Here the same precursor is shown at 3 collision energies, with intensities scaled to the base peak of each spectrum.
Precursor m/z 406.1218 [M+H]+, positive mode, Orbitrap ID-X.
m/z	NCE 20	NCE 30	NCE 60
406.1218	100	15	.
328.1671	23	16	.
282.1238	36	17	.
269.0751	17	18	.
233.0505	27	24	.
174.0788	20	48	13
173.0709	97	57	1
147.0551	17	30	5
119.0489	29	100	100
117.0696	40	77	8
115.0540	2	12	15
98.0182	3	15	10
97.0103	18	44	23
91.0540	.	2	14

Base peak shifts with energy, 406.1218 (C22H20N3O3S+) first, then 119.0489 (C8H7O+) at the top of the ramp.
Fragments	282.1238 C16H16N3O2+; 233.0505 C12H11NO2S+; 174.0788 C10H10N2O+; 173.0709 C10H9N2O+; 147.0551 C8H7N2O+; 119.0489 C8H7O+; 98.0182 C5H6S+; 97.0103 C5H5S+
Formula	C22H19N3O3S
Name	N-(4-{[5-(2-METHYLPHENYL)-1,3,4-OXADIAZOL-2-YL]METHOXY}PHENYL)-2-(THIOPHEN-2-YL)ACETAMIDE
Smiles	Cc1ccccc1-c1nnc(COc2ccc(NC(=O)Cc3cccs3)cc2)o1
